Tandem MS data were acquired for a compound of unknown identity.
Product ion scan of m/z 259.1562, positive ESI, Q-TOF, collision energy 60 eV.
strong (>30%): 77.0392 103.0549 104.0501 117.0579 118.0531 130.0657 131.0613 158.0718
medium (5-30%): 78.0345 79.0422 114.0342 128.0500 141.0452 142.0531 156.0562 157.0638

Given [M+H]+, one obtains M = 259.1562 - 1.0073 = 258.1489 Da.
10 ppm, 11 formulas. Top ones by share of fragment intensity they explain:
C11H19FN4O2 -1.1 ppm, 26%
C12H23N2O2P -3.1 ppm, 26%
C14H18N4O +3.3 ppm, 100%
C7H15FN10 +9.3 ppm, 100%
C11H22N4OS -9.7 ppm, 19%
Both C14H18N4O and C7H15FN10 annotate the same product ions, yet the formula is C14H18N4O (+3.3 ppm, RDBE 8).
Explained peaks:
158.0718 C9H8N3+, loss of C5H11NO
156.0562 C9H6N3+, loss of C5H13NO
142.0531 C9H6N2+, loss of C5H13N2O
141.0452 C9H5N2+, loss of C5H14N2O
131.0613 C8H7N2+, loss of C6H12N2O
118.0531 C7H6N2+, loss of C7H13N2O
79.0422 C5H5N+, loss of C9H14N3O
78.0345 C5H4N+, loss of C9H15N3O
Identified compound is [(oxolan-3-yl)methyl]({[3-(pyridin-3-yl)-1H-pyrazol-4-yl]methyl})amine; C14H18N4O; c1cncc(-c2n[nH]cc2CNCC2CCOC2)c1
